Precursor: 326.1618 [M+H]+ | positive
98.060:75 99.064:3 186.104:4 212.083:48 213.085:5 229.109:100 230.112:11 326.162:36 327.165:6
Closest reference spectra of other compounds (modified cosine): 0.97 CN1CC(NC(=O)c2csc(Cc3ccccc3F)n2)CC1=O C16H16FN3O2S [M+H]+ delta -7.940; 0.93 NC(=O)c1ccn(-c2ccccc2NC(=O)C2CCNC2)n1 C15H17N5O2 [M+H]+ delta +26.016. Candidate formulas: C17H19N5O2 (+2.0 ppm), C15H24N3O3P (-3.1 ppm), C14H23N5O2S (-8.4 ppm), C15H29Cl2NO2 (-9.3 ppm); 31 CHNOPSFCl formulas within 10 ppm. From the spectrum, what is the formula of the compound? C17H19N5O2. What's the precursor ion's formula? C17H20N5O2+. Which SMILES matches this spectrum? CN1CC(NC(=O)c2ccc(-c3nc(C4CC4)n[nH]3)cc2)CC1=O. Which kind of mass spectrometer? Bruker timsTOF Pro 2. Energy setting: 20 eV. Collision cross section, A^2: 190.3.
